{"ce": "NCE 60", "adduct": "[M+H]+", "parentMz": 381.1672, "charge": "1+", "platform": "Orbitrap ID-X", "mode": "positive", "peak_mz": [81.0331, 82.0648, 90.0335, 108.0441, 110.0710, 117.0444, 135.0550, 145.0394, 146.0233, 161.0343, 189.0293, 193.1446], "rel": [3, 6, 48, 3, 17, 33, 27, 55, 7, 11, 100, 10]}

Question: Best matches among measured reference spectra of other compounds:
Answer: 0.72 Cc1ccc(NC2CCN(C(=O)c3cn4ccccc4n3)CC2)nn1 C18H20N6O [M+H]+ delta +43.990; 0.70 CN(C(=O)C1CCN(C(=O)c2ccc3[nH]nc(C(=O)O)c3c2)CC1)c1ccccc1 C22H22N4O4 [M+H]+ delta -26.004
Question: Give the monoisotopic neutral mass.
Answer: 380.1597
Question: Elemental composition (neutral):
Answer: C19H20N6O3
Question: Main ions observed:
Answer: 189.0293 C9H5N2O3+; 145.0394 C8H5N2O+; 135.0550 C7H7N2O+; 117.0444 C7H5N2+; 90.0335 C6H4N+
Question: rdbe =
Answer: 13
Question: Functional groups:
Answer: amide, benzene ring, piperidine
Question: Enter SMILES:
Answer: O=C(c1cccc(-c2noc(=O)[nH]2)c1)N1CCC(c2nnc3n2CCC3)CC1
